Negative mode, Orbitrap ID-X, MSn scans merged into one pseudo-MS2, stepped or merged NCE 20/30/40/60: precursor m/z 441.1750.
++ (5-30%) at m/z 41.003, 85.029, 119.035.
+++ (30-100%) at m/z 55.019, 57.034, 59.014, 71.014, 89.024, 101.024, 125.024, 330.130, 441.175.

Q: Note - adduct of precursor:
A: [M-H]-
Q: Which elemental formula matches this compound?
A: C21H30O10
Q: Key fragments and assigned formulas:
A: 125.024 C6H5O3-; 59.014 C2H3O2-; 57.034 C3H5O-
Q: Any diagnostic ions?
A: 59.014 = acetate or sugar cross-ring ion
Q: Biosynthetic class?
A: Terpenoids > Apocarotenoids > Apocarotenoids(ε-)
Q: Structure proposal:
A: CC(C=CC1(O)C(C)=CC(=O)CC1(C)COC1OC(CO)C(O)C(O)C1O)=CC(=O)O
Q: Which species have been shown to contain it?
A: Persea americana
